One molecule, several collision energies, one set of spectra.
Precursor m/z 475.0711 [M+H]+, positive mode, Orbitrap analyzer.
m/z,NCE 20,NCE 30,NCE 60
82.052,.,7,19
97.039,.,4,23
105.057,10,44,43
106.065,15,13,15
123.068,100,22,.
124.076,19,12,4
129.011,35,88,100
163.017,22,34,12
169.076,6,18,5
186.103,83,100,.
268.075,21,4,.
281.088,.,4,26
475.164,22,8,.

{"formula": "C18H17F3N4O4S2", "smiles": "Cc1ccc(NS(=O)(=O)c2ccn(C)n2)cc1S(=O)(=O)Nc1cccc(C(F)(F)F)c1"}
